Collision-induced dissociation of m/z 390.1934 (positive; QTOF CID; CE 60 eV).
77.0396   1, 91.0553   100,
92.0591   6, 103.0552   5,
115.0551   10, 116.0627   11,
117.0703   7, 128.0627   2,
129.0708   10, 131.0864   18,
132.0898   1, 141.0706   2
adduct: [M+H]+
candidate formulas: C22H23N5O2 (+2.4 ppm), C12H30ClFN7O2P (-2.5 ppm), C13H33Cl2N7S (-8.7 ppm); 77 CHNOPSFCl formulas within 10 ppm
formula: C22H23N5O2
diagnostic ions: 91.0553 = benzyl/tropylium
groups: amide, benzene ring
smiles: c1cccc(CNC(=O)Cn2cnc(NC(=O)C3(Cc4ccccc4)CC3)n2)c1
